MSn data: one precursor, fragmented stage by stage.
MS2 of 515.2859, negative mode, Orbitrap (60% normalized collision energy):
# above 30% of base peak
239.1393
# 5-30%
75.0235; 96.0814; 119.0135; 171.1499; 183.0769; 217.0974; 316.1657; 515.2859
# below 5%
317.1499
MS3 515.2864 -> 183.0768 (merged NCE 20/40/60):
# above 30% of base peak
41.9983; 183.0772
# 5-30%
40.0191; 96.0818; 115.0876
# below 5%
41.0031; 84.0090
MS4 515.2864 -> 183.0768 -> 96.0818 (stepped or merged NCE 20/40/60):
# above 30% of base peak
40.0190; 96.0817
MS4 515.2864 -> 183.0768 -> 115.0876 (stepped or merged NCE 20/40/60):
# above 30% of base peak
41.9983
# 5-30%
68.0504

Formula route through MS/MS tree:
C27H39N4O6- -(C19H28N2O3)-> C8H11N2O3- -(C2HNO3)-> C6H10N-
C27H39N4O6- -(C19H28N2O3)-> C8H11N2O3- -(C3O2)-> C5H11N2O-
Question: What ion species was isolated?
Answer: [M-H]-
Question: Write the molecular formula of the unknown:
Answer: C27H40N4O6
Question: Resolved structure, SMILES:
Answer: CCCCN1C(=O)C(=CC=CC2C(=O)N(CCCC)C(=O)N(CCCC)C2=O)C(=O)N(CCCC)C1=O
Question: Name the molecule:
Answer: DiBAC4(3)
